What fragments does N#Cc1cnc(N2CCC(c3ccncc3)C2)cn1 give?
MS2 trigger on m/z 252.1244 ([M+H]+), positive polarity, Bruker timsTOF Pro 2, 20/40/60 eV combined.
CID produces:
Ion m/z|rel_int|annotation
93.060|0.11|C6H7N+
118.066|0.21|C8H8N+
120.082|0.59|C8H10N+
132.082|0.07|C9H10N+
133.052|0.12|C6H5N4+
252.125|1.00|C14H14N5+
CCS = 170.0
